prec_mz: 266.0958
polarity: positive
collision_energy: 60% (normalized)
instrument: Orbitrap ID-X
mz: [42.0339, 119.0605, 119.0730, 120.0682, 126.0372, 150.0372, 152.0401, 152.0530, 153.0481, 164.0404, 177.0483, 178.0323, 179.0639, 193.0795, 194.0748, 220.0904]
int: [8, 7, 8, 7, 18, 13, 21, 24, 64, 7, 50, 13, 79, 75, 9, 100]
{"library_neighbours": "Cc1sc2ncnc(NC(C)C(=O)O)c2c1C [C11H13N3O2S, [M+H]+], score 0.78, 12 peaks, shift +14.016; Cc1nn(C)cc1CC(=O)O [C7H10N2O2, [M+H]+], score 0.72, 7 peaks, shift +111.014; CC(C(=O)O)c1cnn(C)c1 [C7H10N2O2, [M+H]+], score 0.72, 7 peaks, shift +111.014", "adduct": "[M+H]+", "candidate_formulas": "C12H15N3O2S (+0.1 ppm), C6H14F3N3O5 (-0.1 ppm), C12H12F5N (-1.8 ppm); 10 CHNOPSFCl formulas within 5 ppm", "formula": "C12H15N3O2S", "fragments": "220.0904 C11H14N3S+, 179.0639 C9H11N2S+, 177.0483 C9H9N2S+", "groups": "carboxylic acid; thiophene; pyrimidine", "smiles": "Cc1nc(NC(C)C(=O)O)c2c(C)c(C)sc2n1"}
